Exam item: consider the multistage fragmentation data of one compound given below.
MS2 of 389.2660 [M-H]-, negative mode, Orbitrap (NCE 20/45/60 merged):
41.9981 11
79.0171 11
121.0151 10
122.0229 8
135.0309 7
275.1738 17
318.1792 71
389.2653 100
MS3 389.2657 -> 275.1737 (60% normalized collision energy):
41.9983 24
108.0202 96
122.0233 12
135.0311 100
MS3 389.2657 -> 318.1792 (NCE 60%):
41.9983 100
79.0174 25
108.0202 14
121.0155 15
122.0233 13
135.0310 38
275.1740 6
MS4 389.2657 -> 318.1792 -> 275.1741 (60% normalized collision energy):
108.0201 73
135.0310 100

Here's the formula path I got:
C20H33N6O2- -(C6H12NO)-> C14H21N5O-
C20H33N6O2- -(C5H11)-> C15H22N6O2- -(CHNO)-> C14H21N5O-
Question: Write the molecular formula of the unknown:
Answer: C20H34N6O2
Question: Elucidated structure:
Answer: CCCC(C)Oc1nc(N)c2[nH]c(=O)n(CCCCCN3CCCCC3)c2n1
